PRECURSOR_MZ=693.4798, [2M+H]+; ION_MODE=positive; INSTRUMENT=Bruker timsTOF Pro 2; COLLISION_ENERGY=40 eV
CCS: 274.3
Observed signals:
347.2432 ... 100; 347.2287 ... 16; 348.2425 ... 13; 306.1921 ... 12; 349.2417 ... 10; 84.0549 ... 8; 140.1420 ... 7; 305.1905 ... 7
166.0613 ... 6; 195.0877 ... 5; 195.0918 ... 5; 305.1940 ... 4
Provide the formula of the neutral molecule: C19H30N4O2
Identify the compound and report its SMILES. C1(C)CCCC(N2CC(C(=O)Nc3ccnn3C(C)C)CC2=O)C1C
